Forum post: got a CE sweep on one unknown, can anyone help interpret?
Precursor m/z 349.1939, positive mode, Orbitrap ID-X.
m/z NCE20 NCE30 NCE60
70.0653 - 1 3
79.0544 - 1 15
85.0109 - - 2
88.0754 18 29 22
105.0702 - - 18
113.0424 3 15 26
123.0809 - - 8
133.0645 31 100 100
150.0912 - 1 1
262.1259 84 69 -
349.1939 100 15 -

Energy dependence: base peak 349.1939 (C19H29N2O2S+) at low CE -> 133.0645 (C9H9O+) at high CE.
- Which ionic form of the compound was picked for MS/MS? [M+H]+
- Which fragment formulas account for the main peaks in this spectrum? 262.1259 C15H20NOS+; 133.0645 C9H9O+; 113.0424 C6H9S+; 105.0702 C8H9+; 88.0754 C4H10NO+
- What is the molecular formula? C19H28N2O2S
- Title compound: 2,5-dimethyl-N-{[4-(morpholin-4-yl)thian-4-yl]methyl}benzamide
- Please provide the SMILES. Cc1ccc(C)c(C(=O)NCC2(N3CCOCC3)CCSCC2)c1
